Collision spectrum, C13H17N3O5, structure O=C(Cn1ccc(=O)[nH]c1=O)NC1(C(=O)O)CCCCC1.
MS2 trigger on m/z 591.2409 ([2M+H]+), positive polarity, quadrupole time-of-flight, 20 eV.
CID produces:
ion 296.124: 100
ion 278.114: 78
ion 250.119: 41
ion 98.097: 4
CCS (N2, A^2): 232.6
